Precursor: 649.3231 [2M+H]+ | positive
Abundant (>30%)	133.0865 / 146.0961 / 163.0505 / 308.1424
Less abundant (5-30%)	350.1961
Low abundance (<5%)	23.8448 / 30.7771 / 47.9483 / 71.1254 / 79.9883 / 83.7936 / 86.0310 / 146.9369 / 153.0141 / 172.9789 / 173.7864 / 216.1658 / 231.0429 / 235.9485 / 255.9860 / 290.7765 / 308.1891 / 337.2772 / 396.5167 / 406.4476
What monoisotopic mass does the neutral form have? 324.1586. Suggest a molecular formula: C18H20N4O2. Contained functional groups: amide; secondary amine; benzene ring; pyridine. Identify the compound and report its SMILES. CNC(=O)c1ccc(C(=O)NCC2NCCc3ccccc32)cn1. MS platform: Bruker timsTOF Pro 2. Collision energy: 60 eV. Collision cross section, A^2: 252.3.
